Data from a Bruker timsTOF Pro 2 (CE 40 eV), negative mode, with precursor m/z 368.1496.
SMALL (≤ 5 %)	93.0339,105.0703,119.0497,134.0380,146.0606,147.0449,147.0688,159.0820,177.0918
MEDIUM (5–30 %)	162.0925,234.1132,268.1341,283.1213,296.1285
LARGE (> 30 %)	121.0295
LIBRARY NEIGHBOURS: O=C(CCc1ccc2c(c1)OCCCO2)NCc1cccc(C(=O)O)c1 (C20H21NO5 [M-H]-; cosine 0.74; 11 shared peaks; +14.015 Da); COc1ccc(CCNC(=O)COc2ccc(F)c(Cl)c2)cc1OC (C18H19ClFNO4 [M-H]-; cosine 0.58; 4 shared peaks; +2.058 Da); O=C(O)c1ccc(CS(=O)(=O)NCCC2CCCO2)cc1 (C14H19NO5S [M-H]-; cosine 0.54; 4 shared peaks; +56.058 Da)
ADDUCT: [M-H]-
NEUTRAL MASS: 369.1576
FORMULA: C21H23NO5
GROUPS: carboxylic acid; amide; benzene ring
SMILES: c1c(CCC(=O)N(C)Cc2ccc(C(=O)O)cc2)ccc2c1OCCCO2
